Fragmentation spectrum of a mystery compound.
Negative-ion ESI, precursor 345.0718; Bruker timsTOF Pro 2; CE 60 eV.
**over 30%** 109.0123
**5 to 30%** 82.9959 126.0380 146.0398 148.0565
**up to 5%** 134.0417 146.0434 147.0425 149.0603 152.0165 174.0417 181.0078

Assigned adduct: [M-H]-. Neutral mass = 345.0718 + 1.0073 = 346.0791 Da.
Of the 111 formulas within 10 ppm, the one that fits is C17H15FN2O3S (+1.0 ppm, RDBE 11).
Going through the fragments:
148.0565 C9H7FN-, loss of C8H7NO3S
146.0398 C9H5FN-, loss of C8H9NO3S
126.0380 C6H8NS-, loss of C11H6FNO3
109.0123 C6H5S-, loss of C11H9FN2O3
82.9959 C4H3S-, loss of C13H11FN2O3
Structural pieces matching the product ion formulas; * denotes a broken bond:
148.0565 *Cc1c[nH]c2cc(F)ccc12
146.0398 *Cc1c[nH]c2cc(F)ccc12
126.0380 *CC(N*)c1cccs1
109.0123 *CC(*)c1cccs1
Answer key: 3-[2-(6-fluoro-1H-indol-3-yl)acetamido]-3-(thiophen-2-yl)propanoic acid (C17H15FN2O3S); SMILES O=C(O)CC(NC(=O)Cc1c[nH]c2cc(F)ccc12)c1cccs1
